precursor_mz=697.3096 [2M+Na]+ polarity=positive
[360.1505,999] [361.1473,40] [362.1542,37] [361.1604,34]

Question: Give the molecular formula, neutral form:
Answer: C14H22F3N3O3
Question: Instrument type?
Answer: Bruker timsTOF Pro 2
Question: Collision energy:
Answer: 20 eV
Question: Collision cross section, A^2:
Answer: 241.1
